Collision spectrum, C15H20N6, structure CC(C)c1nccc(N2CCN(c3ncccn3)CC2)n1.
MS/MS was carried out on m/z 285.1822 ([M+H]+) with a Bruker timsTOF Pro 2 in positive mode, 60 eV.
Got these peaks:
164.118	8	C9H14N3+
148.087	73	C8H10N3+
133.064	36	C7H7N3+
132.057	11	C7H6N3+
122.071	23	C6H8N3+
121.076	16	C7H9N2+
120.056	11	C6H6N3+
107.060	8	C6H7N2+
106.040	13	C5H4N3+
96.056	13	C4H6N3+
95.061	28
80.049	14
79.029	100	C4H3N2+
78.033	25
69.045	15
Collision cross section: 171.6
